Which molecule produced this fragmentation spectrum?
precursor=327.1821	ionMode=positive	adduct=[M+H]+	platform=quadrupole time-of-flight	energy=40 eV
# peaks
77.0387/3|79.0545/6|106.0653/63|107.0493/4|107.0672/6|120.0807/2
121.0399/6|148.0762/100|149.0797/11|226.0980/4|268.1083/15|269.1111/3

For [M+H]+ the neutral molecule weighs 327.1821 - 1.0073 = 326.1748.
formula_candidates=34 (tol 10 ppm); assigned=C18H22N4O2; error=+1.7 ppm; rdbe=10
Main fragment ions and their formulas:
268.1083 C15H14N3O2+, loss of C3H9N
148.0762 C9H10NO+, loss of C9H13N3O
121.0399 C6H5N2O+, loss of C12H18N2O
106.0653 C7H8N+, loss of C11H15N3O2
79.0545 C6H7+, loss of C12H16N4O2
The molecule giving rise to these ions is CCCNC(=O)c1ccc(NCc2cccc(NC(C)=O)c2)nc1 (C18H22N4O2).
